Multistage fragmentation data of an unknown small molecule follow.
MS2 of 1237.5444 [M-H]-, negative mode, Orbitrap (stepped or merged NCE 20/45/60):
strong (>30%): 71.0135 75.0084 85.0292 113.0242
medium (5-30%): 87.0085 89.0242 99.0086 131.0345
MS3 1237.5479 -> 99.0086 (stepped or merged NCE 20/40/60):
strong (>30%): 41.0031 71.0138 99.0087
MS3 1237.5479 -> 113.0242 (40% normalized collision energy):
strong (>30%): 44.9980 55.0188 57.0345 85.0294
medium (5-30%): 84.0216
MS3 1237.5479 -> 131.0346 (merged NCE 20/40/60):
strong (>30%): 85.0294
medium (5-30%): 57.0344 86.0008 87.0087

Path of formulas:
C57H89O29- -(C53H86O26)-> C4H3O3-
C57H89O29- -(C52H84O26)-> C5H5O3-
C57H89O29- -(C52H82O25)-> C5H7O4-
1. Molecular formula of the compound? C57H90O29
2. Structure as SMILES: C12C(O)CC3(C)C(CC=C4C5CC(C)(C)CCC5(C(=O)OC5OC(CO)C(O)C5OC5OC(C)C(OC6OCC(O)C(OC7OCC(O)(CO)C7O)C6O)C(O)C5O)C(O)CC43C)C1(C)CC(O)C(OC1OC(C(=O)O)C(O)C(O)C1O)C2(C)CO
